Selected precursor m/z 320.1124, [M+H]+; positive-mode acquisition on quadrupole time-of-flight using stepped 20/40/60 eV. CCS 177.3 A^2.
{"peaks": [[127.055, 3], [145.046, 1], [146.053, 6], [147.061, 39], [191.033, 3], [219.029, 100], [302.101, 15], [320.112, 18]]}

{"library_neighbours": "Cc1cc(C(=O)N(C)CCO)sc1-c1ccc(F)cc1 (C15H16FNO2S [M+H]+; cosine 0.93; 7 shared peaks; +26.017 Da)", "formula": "C17H18FNO2S", "smiles": "Cc1cc(C(=O)N2CCC(C)(O)C2)sc1-c1ccc(F)cc1"}
